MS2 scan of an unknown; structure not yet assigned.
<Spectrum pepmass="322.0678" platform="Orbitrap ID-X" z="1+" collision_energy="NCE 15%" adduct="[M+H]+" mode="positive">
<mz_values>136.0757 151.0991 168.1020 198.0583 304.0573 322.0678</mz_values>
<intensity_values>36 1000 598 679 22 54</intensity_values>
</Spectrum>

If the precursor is [M+H]+, then M = 322.0678 - 1.0073 = 321.0605 Da.
Considering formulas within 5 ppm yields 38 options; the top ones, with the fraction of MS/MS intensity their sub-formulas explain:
C14H15N3O2S2 -0.1 ppm, 100%
C13H17ClFNO3S +1.1 ppm, 100%
C12H17FNO4PS +1.6 ppm, 100%
C11H13F2N3O4S +3.2 ppm, 99%
C11H16FN3O3S2 -3.7 ppm, 99%
Fragment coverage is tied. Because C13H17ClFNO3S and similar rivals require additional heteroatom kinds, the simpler C14H15N3O2S2 is chosen (-0.1 ppm; RDBE 9).
Consistent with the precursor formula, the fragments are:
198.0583 C9H12NO2S+, loss of C5H4N2S
151.0991 C9H13NO+, loss of C5H3N2OS2
136.0757 C8H10NO+, loss of C6H6N2OS2
Here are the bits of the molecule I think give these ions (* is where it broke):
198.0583 *[S+]([O-])Cc1ncc(C)c(OC)c1C
151.0991 *Cc1ncc(C)c(OC)c1C
136.0757 *c1ncc(C)c(OC)c1C
Formula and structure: C14H15N3O2S2; COc1c(C)cnc(C[S+]([O-])c2nc3sccc3[nH]2)c1C
